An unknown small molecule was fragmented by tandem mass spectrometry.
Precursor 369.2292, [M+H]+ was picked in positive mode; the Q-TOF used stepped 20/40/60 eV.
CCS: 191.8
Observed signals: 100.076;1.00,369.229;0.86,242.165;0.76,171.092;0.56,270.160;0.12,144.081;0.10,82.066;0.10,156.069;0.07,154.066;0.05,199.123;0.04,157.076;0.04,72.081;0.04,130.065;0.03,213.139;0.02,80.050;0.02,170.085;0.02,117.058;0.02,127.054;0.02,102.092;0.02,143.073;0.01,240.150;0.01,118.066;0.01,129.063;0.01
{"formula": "C21H28N4O2", "smiles": "c12c(cnn1-c1ccccc1)CN(C(=O)C1NCCOC1C)CC(C)(C)C2"}
